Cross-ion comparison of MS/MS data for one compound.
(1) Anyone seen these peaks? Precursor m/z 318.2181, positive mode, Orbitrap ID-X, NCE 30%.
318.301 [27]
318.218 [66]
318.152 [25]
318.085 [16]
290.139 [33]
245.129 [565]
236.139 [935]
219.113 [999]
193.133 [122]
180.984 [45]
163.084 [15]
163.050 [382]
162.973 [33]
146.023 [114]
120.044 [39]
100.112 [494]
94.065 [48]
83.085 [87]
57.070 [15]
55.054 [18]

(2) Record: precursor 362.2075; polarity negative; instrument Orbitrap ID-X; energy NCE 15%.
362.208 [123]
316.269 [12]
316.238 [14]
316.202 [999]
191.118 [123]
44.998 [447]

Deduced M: 317.2108 from 318.2181 as [M+H]+, 317.2093 from 362.2075 as [M+HCOO]-.
FORMULA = C18H27N3O2
FRAGMENTS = from the [M+H]+ precursor, 245.129 C14H17N2O2+, 236.139 C12H18N3O2+, 219.113 C12H15N2O2+, 163.050 C8H7N2O2+, 100.112 C6H14N+
SMILES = CCCCNC(=O)c1cccc(NC(=O)NC2CCCCC2)c1
NAME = N-butyl-3-{[(cyclohexylamino)carbonyl]amino}benzamide
